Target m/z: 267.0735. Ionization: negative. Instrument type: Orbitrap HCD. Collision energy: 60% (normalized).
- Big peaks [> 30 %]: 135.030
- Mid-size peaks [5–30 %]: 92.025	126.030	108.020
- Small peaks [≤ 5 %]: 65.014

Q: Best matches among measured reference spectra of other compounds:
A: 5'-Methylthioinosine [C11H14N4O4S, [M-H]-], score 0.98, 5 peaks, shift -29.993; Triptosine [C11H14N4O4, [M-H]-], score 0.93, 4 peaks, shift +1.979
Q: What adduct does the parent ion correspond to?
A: [M-H]-
Q: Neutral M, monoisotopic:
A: 268.0808
Q: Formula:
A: C10H12N4O5
Q: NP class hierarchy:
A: Carbohydrates; Nucleosides; Purine nucleos(t)ides
Q: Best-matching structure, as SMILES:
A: O=c1nc[nH]c2c1ncn2C1OC(CO)C(O)C1O
Q: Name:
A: inosine
Q: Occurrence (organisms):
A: Homo sapiens, Fritillaria thunbergii, Escherichia coli, Caenorhabditis elegans and others
